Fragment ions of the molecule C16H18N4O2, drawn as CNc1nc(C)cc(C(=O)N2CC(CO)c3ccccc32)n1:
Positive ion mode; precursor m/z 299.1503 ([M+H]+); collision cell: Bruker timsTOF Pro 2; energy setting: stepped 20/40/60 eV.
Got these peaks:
+ (0-5%): 117.0583 [C8H7N+], 118.0655 [C8H8N+], 130.0660 [C9H8N+]. ++ (5-30%): 81.0453, 95.0610 [C5H7N2+], 132.0817 [C9H10N+]. +++ (30-100%): 122.0721 [C6H8N3+], 299.1513 [C16H19N4O2+].
